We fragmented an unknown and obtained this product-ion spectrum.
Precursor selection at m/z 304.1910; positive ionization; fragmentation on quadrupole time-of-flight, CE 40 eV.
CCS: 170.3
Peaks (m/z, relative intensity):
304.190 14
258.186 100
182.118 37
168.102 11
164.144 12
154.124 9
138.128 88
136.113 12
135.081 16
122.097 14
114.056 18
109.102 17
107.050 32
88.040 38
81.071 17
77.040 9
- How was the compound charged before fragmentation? [M+H]+
- Identify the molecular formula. C18H25NO3
- Identify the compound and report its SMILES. O=C(O)C1CC2CCCCC2N1CCCOc1ccccc1
- What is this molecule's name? 1-(3-phenoxypropyl)-octahydro-1H-indole-2-carboxylic acid
